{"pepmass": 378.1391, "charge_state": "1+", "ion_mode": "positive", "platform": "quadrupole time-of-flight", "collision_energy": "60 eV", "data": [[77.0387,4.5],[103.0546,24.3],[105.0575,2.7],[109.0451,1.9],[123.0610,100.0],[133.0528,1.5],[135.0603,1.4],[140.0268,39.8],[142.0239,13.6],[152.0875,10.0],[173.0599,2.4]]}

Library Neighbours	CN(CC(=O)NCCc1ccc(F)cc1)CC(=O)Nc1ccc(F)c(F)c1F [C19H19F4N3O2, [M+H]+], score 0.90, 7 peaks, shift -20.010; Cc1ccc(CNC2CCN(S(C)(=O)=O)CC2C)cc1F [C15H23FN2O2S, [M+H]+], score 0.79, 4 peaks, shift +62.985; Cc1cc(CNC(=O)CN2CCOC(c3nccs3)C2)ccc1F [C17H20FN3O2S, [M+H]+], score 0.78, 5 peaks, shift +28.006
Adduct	[M+H]+
Neutral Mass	377.1306
Formula	C19H21ClFN3O2
Fragments	152.0875 C9H11FN+, 123.0610 C8H8F+, 103.0546 C8H7+
Diagnostic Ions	77.0387 = phenyl
Smiles	c1cc(NC(=O)CN(C)CC(=O)NCCc2ccc(F)cc2)ccc1Cl
